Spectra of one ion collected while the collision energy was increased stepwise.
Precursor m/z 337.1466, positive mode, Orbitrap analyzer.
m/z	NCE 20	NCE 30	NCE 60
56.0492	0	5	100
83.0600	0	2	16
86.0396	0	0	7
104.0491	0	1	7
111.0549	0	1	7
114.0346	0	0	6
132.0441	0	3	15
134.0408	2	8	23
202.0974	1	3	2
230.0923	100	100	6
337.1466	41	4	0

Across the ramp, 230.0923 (C12H12N3O2+) is the base peak at the low end and 56.0492 (C3H6N+) at the high end.
adduct	[M+H]+
fragments	230.0923 C12H12N3O2+, 134.0408 C5H6F2NO+, 83.0600 C4H7N2+, 56.0492 C3H6N+
formula	C16H18F2N4O2
smiles	Cc1c(NC(=O)N2CCC(F)(F)C2)c(=O)n(-c2ccccc2)n1C
